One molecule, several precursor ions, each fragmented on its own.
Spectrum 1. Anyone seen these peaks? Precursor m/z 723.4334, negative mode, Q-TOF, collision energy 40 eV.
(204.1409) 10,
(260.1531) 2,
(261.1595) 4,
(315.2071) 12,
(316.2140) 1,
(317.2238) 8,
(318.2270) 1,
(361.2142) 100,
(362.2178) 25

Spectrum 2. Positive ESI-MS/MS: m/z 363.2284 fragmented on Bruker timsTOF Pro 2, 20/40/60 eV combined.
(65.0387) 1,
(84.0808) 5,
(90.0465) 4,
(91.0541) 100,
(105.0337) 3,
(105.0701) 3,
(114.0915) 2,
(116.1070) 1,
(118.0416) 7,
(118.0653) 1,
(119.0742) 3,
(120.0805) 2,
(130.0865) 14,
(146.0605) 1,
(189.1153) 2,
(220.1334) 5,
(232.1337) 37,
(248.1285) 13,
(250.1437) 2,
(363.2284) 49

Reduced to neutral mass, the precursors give 362.2203 from 723.4334 as [2M-H]-, 362.2211 from 363.2284 as [M+H]+.
- Identify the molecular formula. C20H30N2O4
- MS2 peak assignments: from the [2M-H]- precursor, 361.2142 C20H29N2O4-, 317.2238 C19H29N2O2-, 315.2071 C19H27N2O2-, 261.1595 C15H21N2O2-, 204.1409 C13H18NO-
- Best-matching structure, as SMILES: CCC(C)N(CC(=O)O)C(=O)c1ccc(CN2CC(C)OC(C)C2)cc1
- State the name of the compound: 2-[N-(butan-2-yl)-1-{4-[(2,6-dimethylmorpholin-4-yl)methyl]phenyl}formamido]acetic acid
